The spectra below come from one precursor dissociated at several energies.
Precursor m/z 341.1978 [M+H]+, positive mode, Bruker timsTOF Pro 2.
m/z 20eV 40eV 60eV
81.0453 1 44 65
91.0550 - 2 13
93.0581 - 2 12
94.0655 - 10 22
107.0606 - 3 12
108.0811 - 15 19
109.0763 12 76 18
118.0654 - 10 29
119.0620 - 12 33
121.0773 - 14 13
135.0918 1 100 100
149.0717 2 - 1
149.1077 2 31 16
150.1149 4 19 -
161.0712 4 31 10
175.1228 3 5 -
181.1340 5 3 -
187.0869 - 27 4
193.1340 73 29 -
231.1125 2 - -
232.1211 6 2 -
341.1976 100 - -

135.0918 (C8H11N2+) becomes the base peak at high energy, while 341.1976 (C19H25N4O2+) holds that role at low energy.
Question: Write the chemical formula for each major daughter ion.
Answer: 193.1340 C11H17N2O+; 187.0869 C11H11N2O+; 161.0712 C9H9N2O+; 150.1149 C9H14N2+; 149.1077 C9H13N2+; 135.0918 C8H11N2+; 121.0773 C7H9N2+; 119.0620 C7H7N2+
Question: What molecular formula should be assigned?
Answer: C19H24N4O2
Question: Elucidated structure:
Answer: CCn1nccc1C1OCCCC1CNc1ccc2nc(C)oc2c1
